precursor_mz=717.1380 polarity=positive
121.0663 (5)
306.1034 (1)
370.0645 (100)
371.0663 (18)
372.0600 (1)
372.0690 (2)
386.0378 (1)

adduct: [2M+Na]+
formula: C16H14FN3O3S
groups: sulfone, methoxy, benzene ring, aryl fluoride
smiles: O=S(=O)(Cc1cccc(OC)c1)c1nnc(-c2ccccc2F)[nH]1
instrument: Bruker timsTOF Pro 2
collision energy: stepped 20/40/60 eV
ccs: 294.8
